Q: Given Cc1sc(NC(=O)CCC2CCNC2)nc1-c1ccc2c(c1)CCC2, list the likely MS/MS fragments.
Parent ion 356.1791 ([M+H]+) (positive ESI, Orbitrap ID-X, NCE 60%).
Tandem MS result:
strong (>30%): 82.065 [C5H8N+] 231.096 [C13H15N2S+]
medium (5-30%): 126.091 [C7H12NO+] 155.086 161.042 172.112 189.074
weak (<5%): 144.081 145.101 174.050 187.058 204.085
